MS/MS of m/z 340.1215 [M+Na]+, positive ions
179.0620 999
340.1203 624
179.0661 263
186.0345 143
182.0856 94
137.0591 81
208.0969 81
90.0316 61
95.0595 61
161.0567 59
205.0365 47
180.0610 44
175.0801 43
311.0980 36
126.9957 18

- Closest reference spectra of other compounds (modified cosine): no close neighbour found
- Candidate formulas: C9H21F2N5O3S (-3.3 ppm), C15H19N5OS (+3.9 ppm), C11H25ClFN3O2S (-5.4 ppm), C13H21FN3O3P (+5.7 ppm), C12H25F2NO2S2 (+8.8 ppm); 39 CHNOPSFCl formulas within 10 ppm
- From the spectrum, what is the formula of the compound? C15H19N5OS
- Identify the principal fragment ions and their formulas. 311.0980 C14H16N4NaOS+; 180.0610 C8H10N3S+; 179.0620 C7H12N2NaS+; 137.0591 C6H7N3O+; 90.0316 C4H5NNa+
- Ring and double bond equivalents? 9
- Can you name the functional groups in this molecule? urea; thiazole; pyrimidine
- Please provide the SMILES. Cc1cnc(C(C)CNC(=O)Nc2cnc(C3CC3)nc2)s1
- Identify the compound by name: 1-(2-cyclopropylpyrimidin-5-yl)-3-[2-(5-methyl-1,3-thiazol-2-yl)propyl]urea
- Which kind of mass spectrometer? Bruker timsTOF Pro 2
- Collision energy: stepped 20/40/60 eV
- CCS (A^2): 190.3
